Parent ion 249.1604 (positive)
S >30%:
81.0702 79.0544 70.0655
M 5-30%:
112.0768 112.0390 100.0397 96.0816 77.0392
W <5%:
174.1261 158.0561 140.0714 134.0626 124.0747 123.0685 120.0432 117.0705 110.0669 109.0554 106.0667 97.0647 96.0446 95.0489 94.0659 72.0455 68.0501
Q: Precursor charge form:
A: [M+H]+
Q: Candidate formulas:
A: C11H21FN2O3 (-2.0 ppm), C14H20N2O2 (+2.6 ppm), C12H25O3P (-4.1 ppm), C13H25ClO2 (-4.8 ppm); 7 CHNOPSFCl formulas within 10 ppm
Q: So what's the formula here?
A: C14H20N2O2
Q: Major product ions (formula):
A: 100.0397 C4H6NO2+; 81.0702 C6H9+; 79.0544 C6H7+; 77.0392 C6H5+; 70.0655 C4H8N+
Q: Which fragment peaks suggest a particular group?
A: 70.0655 = pyrrolinium (proline/pyrrolidine immonium)
Q: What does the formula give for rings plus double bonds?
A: 6
Q: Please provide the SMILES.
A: O=C1CC(C(=O)NC2CC=CCC2)CN1C1CC1
Q: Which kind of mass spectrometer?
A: Bruker timsTOF Pro 2
Q: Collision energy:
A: 40 eV
Q: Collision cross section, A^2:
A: 162.8
